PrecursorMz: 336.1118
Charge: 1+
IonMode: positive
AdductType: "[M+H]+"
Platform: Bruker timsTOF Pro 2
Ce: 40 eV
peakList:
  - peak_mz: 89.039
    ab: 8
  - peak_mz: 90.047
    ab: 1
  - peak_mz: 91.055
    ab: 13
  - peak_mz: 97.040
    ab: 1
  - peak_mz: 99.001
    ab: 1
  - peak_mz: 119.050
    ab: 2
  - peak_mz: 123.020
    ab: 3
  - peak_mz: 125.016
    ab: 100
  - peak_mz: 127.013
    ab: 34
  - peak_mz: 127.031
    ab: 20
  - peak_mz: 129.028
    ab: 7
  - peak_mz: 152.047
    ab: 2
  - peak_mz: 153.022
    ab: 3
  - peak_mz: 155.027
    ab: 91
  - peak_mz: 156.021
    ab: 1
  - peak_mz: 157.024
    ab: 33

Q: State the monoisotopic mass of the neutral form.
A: 335.1037
Q: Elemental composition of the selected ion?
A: C16H19ClN3O3+
Q: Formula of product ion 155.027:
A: C8H8ClO+
Q: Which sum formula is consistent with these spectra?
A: C16H18ClN3O3
Q: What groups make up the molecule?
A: amide; methoxy; benzene ring; aryl chloride
Q: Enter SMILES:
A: CCCn1nc(C(=O)NCc2cc(Cl)ccc2OC)ccc1=O
